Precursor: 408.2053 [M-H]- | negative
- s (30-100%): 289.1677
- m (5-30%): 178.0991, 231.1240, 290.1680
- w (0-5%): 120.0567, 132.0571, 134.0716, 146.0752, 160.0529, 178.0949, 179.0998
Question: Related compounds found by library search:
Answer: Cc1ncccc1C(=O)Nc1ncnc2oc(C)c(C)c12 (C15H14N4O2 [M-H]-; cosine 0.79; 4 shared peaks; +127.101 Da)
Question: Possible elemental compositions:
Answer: C22H27N5O3 (+2.9 ppm), C18H32FNO8 (+3.4 ppm), C27H27N3O (-6.9 ppm), C16H31F4NO6 (+9.3 ppm); 67 CHNOPSFCl formulas within 10 ppm
Question: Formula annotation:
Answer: C22H27N5O3
Question: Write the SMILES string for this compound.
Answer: c1(NC(=O)N2CCC(C(=O)Nc3ccc(N4CCOCC4)nc3)CC2)ccccc1
Question: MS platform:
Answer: Bruker timsTOF Pro 2
Question: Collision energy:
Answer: 20/40/60 eV combined
Question: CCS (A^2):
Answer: 222.0
